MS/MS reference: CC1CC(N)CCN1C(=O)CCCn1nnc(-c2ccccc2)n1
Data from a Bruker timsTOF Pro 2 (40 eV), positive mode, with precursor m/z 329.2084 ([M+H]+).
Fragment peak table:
    84.081 95 "C5H10N+"
    96.081 44 "C6H10N+"
    98.060 237 "C5H8NO+"
    105.034 47 "C7H5O+"
    114.092 45 "C6H12NO+"
    119.060 43
    120.045 40 "C7H6NO+"
    130.068 26
    141.104 188 "C7H13N2O+"
    154.122 59
    155.118 27
    181.134 44
    183.150 999 "C10H19N2O+"
    187.088 233
Ion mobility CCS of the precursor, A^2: 175.9
